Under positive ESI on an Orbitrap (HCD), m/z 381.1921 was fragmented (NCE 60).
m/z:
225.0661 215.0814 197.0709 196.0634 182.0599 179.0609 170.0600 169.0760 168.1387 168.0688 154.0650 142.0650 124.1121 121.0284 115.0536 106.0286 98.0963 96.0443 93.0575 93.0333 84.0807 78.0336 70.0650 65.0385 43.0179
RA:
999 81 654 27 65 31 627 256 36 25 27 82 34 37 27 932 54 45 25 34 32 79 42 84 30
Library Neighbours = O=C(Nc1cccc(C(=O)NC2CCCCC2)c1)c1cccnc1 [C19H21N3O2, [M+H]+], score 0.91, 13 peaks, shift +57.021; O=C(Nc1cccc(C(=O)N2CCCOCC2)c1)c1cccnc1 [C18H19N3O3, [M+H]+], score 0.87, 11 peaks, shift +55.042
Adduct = [M+H]+
Neutral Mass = 380.1848
Formula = C21H24N4O3
Groups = amide, benzene ring, pyridine
Smiles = CCC(=O)N1CCCN(C(=O)c2cccc(NC(=O)c3cccnc3)c2)CC1
